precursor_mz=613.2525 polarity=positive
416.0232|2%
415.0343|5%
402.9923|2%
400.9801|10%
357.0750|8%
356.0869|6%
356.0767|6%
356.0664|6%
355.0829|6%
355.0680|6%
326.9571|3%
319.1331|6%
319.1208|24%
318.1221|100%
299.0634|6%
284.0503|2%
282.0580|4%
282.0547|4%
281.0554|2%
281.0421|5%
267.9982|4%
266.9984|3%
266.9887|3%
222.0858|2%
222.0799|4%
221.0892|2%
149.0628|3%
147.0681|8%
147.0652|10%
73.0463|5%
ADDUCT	[2M+Na]+
FORMULA	C17H17N3O2
FRAGMENTS	318.1221 C17H17N3NaO2+
INSTRUMENT	Bruker timsTOF Pro 2
COLLISION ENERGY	40 eV
CCS	229.5
